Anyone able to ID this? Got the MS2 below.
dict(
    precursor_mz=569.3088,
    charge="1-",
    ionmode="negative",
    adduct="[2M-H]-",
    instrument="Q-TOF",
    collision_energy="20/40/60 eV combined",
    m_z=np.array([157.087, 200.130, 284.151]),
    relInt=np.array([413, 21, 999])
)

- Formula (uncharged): C14H23NO5
- Structure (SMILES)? CC1OC(C)C(C(=O)N2CCOC(CC(=O)O)C2)C1C
- What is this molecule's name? 2-[4-(2,4,5-trimethyloxolane-3-carbonyl)morpholin-2-yl]acetic acid
